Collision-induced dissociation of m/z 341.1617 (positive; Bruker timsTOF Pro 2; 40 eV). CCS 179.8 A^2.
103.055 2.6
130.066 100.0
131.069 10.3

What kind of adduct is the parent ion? [M+H]+
Write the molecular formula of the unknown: C18H20N4O3
Assign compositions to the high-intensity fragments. 130.066 C9H8N+
What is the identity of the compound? 2-(1H-indol-1-yl)-1-[(2R,4S)-4-methoxy-2-(3-methyl-1,2,4-oxadiazol-5-yl)pyrrolidin-1-yl]ethan-1-one
2D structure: COC1CC(c2nc(C)no2)N(C(=O)Cn2ccc3ccccc32)C1
